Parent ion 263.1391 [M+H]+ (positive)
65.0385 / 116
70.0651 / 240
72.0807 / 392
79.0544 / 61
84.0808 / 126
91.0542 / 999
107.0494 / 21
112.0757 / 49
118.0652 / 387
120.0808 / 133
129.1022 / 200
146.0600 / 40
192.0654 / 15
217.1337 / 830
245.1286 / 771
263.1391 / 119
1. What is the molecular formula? C14H18N2O3
2. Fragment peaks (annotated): 245.1286 C14H17N2O2+, 217.1337 C13H17N2O+, 91.0542 C7H7+
3. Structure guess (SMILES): O=C(NCC(=O)N1CCCC1)C(O)c1ccccc1
4. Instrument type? Orbitrap ID-X, MSn scans merged into one pseudo-MS2
5. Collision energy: NCE 15/20/40/60 merged
